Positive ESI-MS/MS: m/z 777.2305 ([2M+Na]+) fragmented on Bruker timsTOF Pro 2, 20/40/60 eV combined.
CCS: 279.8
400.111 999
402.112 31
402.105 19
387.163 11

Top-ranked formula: C18H20FN3O3S
